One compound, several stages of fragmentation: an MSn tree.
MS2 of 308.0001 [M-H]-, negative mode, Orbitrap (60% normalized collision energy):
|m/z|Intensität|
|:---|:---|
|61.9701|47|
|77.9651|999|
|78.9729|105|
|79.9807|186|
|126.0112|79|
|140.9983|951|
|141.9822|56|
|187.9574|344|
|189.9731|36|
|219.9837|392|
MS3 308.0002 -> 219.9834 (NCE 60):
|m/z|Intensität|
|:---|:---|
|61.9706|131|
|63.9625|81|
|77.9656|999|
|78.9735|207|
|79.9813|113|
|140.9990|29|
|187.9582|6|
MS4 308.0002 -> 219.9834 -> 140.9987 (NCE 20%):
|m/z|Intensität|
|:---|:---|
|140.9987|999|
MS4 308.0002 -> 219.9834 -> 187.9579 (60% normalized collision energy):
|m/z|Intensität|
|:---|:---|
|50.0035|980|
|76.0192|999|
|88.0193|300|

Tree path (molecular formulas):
C10H11ClNO6S- -(C3H4O3)-> C7H7ClNO3S- -(CH4O)-> C6H3ClNO2S-
Formula: C10H12ClNO6S
Smiles: COc1cc(Cl)ccc1S(=O)(=O)NCC(O)C(=O)O
